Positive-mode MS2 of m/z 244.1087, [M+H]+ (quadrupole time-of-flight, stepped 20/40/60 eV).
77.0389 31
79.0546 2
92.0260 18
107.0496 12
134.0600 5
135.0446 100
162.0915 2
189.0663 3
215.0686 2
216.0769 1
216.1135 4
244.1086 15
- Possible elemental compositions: C13H13N3O2 (+2.7 ppm), C8H13F4N3O (+8.0 ppm), C8H19FNO4P (-8.8 ppm); 14 CHNOPSFCl formulas within 10 ppm
- What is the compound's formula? C13H13N3O2
- Which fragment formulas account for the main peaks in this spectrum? 216.1135 C12H14N3O+; 107.0496 C7H7O+; 92.0260 C4H2N3+; 77.0389 C6H5+
- In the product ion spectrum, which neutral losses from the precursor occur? CO (carbon monoxide) to 216.1135
- Present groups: methoxy, nitrile, benzene ring
- Tentative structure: CCNc1oc(-c2ccc(OC)cc2)nc1C#N
